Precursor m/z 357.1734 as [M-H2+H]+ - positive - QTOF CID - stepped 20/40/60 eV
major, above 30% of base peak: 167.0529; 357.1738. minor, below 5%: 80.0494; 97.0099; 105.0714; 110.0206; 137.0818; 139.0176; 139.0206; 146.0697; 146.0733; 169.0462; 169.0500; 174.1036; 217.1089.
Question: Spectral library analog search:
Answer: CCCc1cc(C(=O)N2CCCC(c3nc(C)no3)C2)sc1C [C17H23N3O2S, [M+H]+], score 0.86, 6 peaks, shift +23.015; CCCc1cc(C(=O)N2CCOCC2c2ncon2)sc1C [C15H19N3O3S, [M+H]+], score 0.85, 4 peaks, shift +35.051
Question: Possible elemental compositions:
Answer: C18H30O5S (+1.1 ppm), C10H26N6O8 (+1.6 ppm), C19H26N4OS (-2.7 ppm), C17H33Cl2FO2 (-6.7 ppm); 58 CHNOPSFCl formulas within 10 ppm
Question: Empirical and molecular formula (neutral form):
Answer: C19H26N4OS
Question: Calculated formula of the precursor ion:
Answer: C19H25N4OS+
Question: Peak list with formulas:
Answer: 174.1036 C10H12N3+, 167.0529 C9H11OS+
Question: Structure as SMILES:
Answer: CCCc1cc(C(=O)NC2CCCN(c3ccc(C)nn3)C2)sc1C
